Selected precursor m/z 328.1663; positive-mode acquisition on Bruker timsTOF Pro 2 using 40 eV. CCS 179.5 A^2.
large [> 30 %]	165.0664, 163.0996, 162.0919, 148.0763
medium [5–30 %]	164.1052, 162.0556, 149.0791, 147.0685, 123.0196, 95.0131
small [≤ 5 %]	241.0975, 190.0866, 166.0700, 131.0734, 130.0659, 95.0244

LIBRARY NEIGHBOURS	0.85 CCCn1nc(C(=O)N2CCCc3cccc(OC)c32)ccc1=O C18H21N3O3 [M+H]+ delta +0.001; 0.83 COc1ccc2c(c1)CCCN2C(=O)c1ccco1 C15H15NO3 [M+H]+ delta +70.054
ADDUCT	[M+H]+
NEUTRAL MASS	327.1583
FORMULA	C18H21N3O3
FRAGMENTS	163.0996 C10H13NO+, 162.0919 C10H12NO+, 148.0763 C9H10NO+
RDBE	10
SMILES	CCCn1nc(C(=O)N2CCCc3cc(OC)ccc32)ccc1=O
